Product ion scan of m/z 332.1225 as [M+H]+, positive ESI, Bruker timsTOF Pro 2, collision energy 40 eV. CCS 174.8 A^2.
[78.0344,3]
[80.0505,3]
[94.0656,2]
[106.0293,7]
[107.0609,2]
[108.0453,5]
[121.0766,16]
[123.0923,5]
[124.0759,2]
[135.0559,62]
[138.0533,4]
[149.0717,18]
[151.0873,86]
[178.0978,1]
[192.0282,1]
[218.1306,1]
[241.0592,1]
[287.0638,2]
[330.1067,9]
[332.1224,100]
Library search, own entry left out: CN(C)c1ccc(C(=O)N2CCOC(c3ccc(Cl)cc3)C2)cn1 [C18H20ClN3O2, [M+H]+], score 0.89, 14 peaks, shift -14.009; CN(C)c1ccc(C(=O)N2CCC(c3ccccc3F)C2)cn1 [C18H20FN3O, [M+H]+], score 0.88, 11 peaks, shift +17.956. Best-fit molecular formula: C14H16F3N3O3. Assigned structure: CN(C)c1ccc(C(=O)N2CC(C(=O)O)C(C(F)(F)F)C2)cn1.
